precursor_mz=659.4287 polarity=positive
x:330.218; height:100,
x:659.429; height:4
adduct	[2M+H]+
formula	C19H27N3O2
instrument	Bruker timsTOF Pro 2
collision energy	20 eV
ccs	266.7
